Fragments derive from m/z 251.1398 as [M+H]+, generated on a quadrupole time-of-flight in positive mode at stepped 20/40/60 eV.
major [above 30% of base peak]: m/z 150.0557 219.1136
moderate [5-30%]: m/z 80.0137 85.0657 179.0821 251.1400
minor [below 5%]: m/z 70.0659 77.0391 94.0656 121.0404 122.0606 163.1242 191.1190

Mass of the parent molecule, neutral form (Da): 250.1317. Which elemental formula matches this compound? C13H18N2O3. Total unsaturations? 6. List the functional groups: amide, methoxy. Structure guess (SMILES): COCC1CCN1C(=O)c1onc2c1CCCC2.
